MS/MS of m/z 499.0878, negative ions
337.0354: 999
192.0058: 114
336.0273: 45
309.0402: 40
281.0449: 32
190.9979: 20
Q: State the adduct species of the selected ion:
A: [M-H]-
Q: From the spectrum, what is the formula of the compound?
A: C24H20O12
Q: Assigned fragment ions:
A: 337.0354 C18H9O7-, 336.0273 C18H8O7-, 192.0058 C9H4O5-
Q: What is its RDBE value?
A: 15
Q: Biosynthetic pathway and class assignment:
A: Shikimates and Phenylpropanoids; Coumarins; Simple coumarins
Q: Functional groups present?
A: phenol, alcohol, glycoside, benzene ring
Q: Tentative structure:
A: c12cc(O)c(OC3OC(CO)C(O)C(O)C3O)cc1oc(=O)c(Oc1ccc3ccc(=O)oc3c1)c2
Q: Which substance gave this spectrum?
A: demethyldaphnoretin-7-O-glucoside
Q: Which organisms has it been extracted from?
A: Daphne oleoides
Q: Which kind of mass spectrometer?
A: Orbitrap ID-X
Q: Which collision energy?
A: NCE 45%
